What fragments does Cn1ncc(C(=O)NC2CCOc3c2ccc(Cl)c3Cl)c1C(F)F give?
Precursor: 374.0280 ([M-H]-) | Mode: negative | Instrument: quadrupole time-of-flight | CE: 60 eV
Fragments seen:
m/z (Th), Relative intensity, annotation
69.002, 4, 
91.030, 4, C5H3N2-
111.036, 7, C5H4FN2-
124.979, 6, C6H2ClO-
131.043, 8, C5H5F2N2-
138.011, 11, C5HFN3O-
149.976, 5, C7HClNO-
151.989, 4, C7H3ClNO-
160.956, 100, C6H3Cl2O-
185.952, 35, C7H2Cl2NO-
187.968, 67, C7H4Cl2NO-
208.957, 6, 
251.964, 3, 
290.959, 8, 
293.963, 11, 
305.981, 6, 
Collision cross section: 192.8
